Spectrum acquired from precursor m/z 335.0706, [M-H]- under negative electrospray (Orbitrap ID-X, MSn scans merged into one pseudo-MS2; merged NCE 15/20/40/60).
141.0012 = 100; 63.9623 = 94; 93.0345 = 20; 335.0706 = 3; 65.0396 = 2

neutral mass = 336.0780
formula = C15H16N2O5S
fragments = 141.0012 C6H5O2S-, 93.0345 C6H5O-, 63.9623 O2S-
smiles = Cc1cc(C2CCCN2S(=O)(=O)c2ccccc2C(=O)O)on1
